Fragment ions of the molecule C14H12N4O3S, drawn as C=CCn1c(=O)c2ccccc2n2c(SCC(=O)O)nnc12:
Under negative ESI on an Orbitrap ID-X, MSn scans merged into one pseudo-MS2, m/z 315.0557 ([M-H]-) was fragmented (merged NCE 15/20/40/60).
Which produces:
mass/charge	40.0065	41.0143	41.9984	66.0097	81.0457	117.0459	142.0411	156.0442	182.0722	183.0563	184.0390	198.0672	200.0826	225.0777	257.0501	271.0653
RelativeIntensity	154	104	85	131	1000	393	61	191	122	81	187	63	852	690	134	324
ann	-	-	CNO-	-	-	-	-	-	-	-	C9H4N4O-	-	-	C12H9N4O-	C12H9N4OS-	C13H11N4OS-
